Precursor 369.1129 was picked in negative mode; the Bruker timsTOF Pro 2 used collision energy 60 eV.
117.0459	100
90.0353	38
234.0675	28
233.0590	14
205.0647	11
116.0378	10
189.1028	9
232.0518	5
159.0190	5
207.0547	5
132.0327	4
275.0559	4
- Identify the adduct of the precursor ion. [M-H]-
- Anyone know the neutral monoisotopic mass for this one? 370.1197
- Formulas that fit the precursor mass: C19H19ClN4O2 (+1.4 ppm), C13H23FN2O7S (-2.2 ppm), C19H18F4O3 (+2.6 ppm), C25H14N4 (-4.5 ppm), C22H15FN4O (-7.6 ppm); 121 CHNOPSFCl formulas within 10 ppm
- Based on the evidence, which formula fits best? C19H19ClN4O2
- m/z 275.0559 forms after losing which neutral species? C4H11Cl
- Functional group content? amide; benzene ring; pyridine; aryl chloride
- Proposed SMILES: CC(C)CNC(=O)c1ccc(NC(=O)c2cnc3cc[nH]c3c2)cc1Cl
